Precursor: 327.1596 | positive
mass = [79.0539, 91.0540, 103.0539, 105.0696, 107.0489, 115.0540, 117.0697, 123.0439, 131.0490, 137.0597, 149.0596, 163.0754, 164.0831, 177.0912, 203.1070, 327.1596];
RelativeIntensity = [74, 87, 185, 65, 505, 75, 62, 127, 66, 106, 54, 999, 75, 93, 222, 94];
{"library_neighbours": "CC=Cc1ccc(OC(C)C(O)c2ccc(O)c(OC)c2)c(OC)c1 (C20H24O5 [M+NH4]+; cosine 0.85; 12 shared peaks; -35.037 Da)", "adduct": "[M+H-H2O]+", "candidate_formulas": "C12H26ClFN4O4 (+0.7 ppm), C13H30ClN2O4P (-0.8 ppm), C20H24O5 (+1.5 ppm), C14H25N4O4P (+4.5 ppm); 25 CHNOPSFCl formulas within 5 ppm", "formula": "C20H24O5", "fragments": "203.1070 C13H15O2+; 163.0754 C10H11O2+; 123.0439 C7H7O2+; 107.0489 C7H7O+; 103.0539 C8H7+", "rdbe": "9", "instrument": "Orbitrap ID-X", "collision_energy": "NCE 15/20/60 merged"}
